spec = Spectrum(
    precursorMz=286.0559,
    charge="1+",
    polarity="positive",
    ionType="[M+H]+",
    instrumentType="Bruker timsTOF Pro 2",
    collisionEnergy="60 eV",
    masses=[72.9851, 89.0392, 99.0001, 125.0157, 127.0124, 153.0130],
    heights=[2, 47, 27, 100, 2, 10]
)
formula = C12H10ClF2N3O
smiles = Cc1ccc(C(=O)Nc2cnn(C(F)F)c2)cc1Cl
